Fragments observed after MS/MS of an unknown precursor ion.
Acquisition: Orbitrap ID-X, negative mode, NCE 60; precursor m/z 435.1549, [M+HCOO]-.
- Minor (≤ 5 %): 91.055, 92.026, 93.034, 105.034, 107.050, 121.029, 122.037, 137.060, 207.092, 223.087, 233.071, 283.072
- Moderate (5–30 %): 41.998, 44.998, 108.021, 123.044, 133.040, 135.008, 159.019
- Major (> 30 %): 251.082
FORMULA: C23H22N2O4
SMILES: c1(NC(=O)c2ccccc2C)cccc(NC(=O)c2c(OC)cccc2OC)c1
